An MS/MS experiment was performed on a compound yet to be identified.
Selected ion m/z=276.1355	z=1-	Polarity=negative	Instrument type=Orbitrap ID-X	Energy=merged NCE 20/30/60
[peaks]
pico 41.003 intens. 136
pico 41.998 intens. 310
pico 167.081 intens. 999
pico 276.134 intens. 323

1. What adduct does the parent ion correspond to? [M-H]-
2. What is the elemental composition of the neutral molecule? C14H19N3O3
3. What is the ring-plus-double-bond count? 7
4. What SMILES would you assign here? NC(=O)C1(NC(=O)c2cc(C3CC3)no2)CCCCC1
